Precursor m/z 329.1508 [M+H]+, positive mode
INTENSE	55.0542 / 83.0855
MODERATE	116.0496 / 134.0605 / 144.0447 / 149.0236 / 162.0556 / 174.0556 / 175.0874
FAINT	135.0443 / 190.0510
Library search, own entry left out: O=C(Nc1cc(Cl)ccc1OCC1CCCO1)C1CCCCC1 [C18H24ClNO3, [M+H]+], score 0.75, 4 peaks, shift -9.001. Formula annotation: C18H20N2O4. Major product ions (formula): 174.0556 C10H8NO2+; 144.0447 C9H6NO+; 116.0496 C8H6N+; 83.0855 C6H11+; 55.0542 C4H7+. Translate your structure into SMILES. O=C(CC1CCCC1)NCc1cc(-c2ccc3c(c2)OCO3)on1. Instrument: Orbitrap ID-X. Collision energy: NCE 60%.
